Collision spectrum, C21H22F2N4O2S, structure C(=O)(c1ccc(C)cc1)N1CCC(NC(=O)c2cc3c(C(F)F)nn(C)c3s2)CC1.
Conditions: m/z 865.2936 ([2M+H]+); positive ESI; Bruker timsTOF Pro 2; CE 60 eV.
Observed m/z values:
strong (>30%): 119.0499
medium (5-30%): 91.0547 [C7H7+]
weak (<5%): 202.1228 [C13H16NO+]
Collision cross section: 283.1
